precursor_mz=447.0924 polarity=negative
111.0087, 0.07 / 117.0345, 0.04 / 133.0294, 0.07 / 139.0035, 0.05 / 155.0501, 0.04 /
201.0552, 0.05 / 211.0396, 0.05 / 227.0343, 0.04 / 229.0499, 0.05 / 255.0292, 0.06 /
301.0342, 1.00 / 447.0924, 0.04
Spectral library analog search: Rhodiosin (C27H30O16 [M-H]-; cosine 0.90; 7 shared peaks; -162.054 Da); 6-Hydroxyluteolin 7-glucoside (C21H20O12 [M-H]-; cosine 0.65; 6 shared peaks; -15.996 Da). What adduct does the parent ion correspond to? [M-H]-. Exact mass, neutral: 448.1006. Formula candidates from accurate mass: C21H20O11 (-2.0 ppm), C13H21ClN10O2S2 (+4.0 ppm), C20H24ClF2O5P (-4.7 ppm); 177 CHNOPSFCl formulas within 5 ppm. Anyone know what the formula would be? C21H20O11. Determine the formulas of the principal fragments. 301.0342 C15H9O7-; 255.0292 C14H7O5-; 111.0087 C5H3O3-. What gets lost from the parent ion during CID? C6H10O4 (an anhydro-deoxyhexose) to 301.0342. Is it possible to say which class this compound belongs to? Flavonoid glycosides. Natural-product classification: Shikimates and Phenylpropanoids; Flavonoids. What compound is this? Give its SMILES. c1(=O)c(O)c(-c2ccc(O)cc2)oc2c(O)c(OC3OC(C)C(O)C(O)C3O)cc(O)c12. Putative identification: Rhodionin. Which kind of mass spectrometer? Orbitrap ID-X, MSn scans merged into one pseudo-MS2. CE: NCE 15/20/40/60 merged.
